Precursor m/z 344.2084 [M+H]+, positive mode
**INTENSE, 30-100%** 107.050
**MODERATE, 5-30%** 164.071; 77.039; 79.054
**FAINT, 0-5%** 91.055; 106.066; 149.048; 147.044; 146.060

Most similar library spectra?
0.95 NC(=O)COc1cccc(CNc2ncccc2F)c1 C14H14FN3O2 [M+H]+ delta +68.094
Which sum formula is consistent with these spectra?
C18H25N5O2
Deduce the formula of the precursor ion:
C18H26N5O2+
What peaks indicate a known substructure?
91.055 = benzyl/tropylium, 77.039 = phenyl
Elucidated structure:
Cc1nc(C)n(CC2CCCN2Cc2cccc(OCC(N)=O)c2)n1
MS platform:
Bruker timsTOF Pro 2
CE:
60 eV
CCS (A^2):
178.2
